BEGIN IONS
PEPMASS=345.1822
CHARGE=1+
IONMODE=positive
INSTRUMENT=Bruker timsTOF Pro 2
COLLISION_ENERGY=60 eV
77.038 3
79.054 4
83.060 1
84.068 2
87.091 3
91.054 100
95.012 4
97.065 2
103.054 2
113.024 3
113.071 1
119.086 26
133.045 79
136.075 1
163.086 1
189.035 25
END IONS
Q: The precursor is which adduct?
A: [M+H]+
Q: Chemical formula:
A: C19H24N2O4
Q: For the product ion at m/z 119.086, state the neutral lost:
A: C10H14N2O4
Q: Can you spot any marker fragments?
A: 77.038 = phenyl
Q: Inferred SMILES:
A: CC(C)(C(=O)N1CCN(C(=O)C2(C(=O)O)CC2)CC1)c1ccccc1
